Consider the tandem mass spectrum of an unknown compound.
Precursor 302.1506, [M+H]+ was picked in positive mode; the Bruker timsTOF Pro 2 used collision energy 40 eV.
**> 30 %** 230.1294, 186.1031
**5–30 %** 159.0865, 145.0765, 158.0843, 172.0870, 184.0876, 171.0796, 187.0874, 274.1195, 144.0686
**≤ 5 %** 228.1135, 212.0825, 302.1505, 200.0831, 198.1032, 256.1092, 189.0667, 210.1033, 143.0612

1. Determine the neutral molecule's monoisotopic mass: 301.1426
2. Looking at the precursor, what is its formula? C16H20N3O3+
3. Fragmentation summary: 230.1294 C13H16N3O+, 186.1031 C11H12N3+, 145.0765 C9H9N2+
4. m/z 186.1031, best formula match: C11H12N3+
5. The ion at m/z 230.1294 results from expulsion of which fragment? C3H4O2
6. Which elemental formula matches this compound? C16H19N3O3
7. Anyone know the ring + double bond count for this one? 9
8. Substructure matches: ester; pyridine; morpholine
9. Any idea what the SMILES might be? CCOC(=O)c1cnc2nc(C)ccc2c1N1CCOCC1
